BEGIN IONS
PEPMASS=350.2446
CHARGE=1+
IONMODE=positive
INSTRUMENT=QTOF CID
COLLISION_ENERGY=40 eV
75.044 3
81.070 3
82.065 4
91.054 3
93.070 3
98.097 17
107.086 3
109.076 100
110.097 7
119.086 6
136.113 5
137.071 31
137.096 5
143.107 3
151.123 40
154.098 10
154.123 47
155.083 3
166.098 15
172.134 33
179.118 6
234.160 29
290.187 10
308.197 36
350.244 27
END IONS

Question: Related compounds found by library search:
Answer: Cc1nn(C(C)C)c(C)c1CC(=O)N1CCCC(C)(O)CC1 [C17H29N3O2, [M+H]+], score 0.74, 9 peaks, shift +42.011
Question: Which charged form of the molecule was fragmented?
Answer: [M+H]+
Question: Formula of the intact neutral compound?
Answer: C19H31N3O3
Question: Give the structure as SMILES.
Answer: Cc1nn(C(C)C)c(C)c1CC(=O)N1CCC2(CC1)CC(O)CCO2
Question: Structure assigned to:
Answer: 2-[3,5-dimethyl-1-(propan-2-yl)-1H-pyrazol-4-yl]-1-{4-hydroxy-1-oxa-9-azaspiro[5.5]undecan-9-yl}ethan-1-one
